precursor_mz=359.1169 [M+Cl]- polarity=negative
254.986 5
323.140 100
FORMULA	C19H20N2O3
SMILES	O=C(Nc1cnc2c(c1)COCC2)c1cccc(C2CCOC2)c1
INSTRUMENT	Orbitrap ID-X
COLLISION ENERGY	NCE 20
